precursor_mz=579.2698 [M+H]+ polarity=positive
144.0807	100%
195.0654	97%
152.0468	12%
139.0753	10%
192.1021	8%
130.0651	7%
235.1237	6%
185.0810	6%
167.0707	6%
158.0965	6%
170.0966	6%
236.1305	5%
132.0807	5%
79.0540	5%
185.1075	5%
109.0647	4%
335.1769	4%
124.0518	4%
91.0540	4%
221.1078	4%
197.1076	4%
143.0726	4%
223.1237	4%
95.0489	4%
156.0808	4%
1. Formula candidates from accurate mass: C32H38N2O8 (-0.5 ppm), C41H38OS (-3.1 ppm), C26H42ClF2N4O4P (+4.3 ppm), C20H35F5N8O6 (+4.4 ppm); 230 CHNOPSFCl formulas within 5 ppm
2. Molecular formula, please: C32H38N2O8
3. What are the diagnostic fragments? 130.0651 = indolylmethyl (quinolinium)
4. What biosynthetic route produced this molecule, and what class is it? Alkaloids > Tryptophan alkaloids
5. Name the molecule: Deserpidine
6. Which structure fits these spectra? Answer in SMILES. COC(=O)C1C2CC3c4[nH]c5ccccc5c4CCN3CC2CC(OC(=O)c2cc(OC)c(OC)c(OC)c2)C1OC
7. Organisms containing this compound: Rauvolfia tetraphylla, Rauvolfia serpentina
8. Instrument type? Orbitrap ID-X
9. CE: 60% (normalized)
